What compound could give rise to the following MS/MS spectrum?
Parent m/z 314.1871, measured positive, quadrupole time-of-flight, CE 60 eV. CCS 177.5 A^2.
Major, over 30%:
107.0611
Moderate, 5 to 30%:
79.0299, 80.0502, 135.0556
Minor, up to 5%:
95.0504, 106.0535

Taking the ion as [M+H]+, the neutral mass is 314.1871 - 1.0073 = 313.1798 Da.
Mass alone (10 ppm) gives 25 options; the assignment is C18H23N3O2, error +2.5 ppm, RDBE 9.
The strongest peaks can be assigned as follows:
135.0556 C7H7N2O+, loss of C11H17NO
107.0611 C6H7N2+, loss of C12H17NO2
106.0535 C6H6N2+, loss of C12H18NO2
80.0502 C5H6N+, loss of C13H18N2O2
79.0299 C4H3N2+, loss of C14H21NO2
Putative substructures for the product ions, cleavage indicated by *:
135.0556 *C(=O)CCc1cnccn1
107.0611 *CCc1cnccn1
106.0535 *CCc1cnccn1
79.0299 *c1cnccn1
Answer: C18H23N3O2, Cc1ccc(C2CC(C)CCN2C(=O)CCc2cnccn2)o1
